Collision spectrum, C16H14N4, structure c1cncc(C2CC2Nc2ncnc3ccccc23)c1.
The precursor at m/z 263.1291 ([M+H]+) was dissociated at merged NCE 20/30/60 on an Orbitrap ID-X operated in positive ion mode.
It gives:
m/z|相対強度|帰属
65.0383|0.046|
91.0539|0.518|C7H7+
92.0492|0.062|C6H6N+
117.0570|0.316|C8H7N+
118.0651|0.972|C8H8N+
129.0444|0.049|C8H5N2+
130.0523|0.045|C8H6N2+
131.0602|0.037|C8H7N2+
146.0713|0.220|C8H8N3+
158.0712|0.062|C9H8N3+
170.0712|0.144|C10H8N3+
222.1030|0.044|
236.1185|0.026|
246.1028|0.091|C16H12N3+
263.1292|1.000|C16H15N4+
